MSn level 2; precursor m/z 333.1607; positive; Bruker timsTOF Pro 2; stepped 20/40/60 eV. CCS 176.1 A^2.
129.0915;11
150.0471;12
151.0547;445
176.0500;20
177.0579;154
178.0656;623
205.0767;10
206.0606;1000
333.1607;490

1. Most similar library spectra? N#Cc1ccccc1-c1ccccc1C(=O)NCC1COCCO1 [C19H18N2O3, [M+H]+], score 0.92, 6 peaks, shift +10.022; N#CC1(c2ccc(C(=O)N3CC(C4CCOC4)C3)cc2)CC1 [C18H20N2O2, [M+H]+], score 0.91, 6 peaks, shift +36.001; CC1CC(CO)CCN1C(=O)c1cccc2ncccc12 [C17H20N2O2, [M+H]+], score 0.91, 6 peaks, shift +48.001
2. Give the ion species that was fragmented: [M+H]+
3. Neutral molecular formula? C21H20N2O2
4. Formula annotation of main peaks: 206.0606 C14H8NO+; 178.0656 C13H8N+; 151.0547 C12H7+
5. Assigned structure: N#Cc1ccccc1-c1ccccc1C(=O)N1CC(C2CCOC2)C1
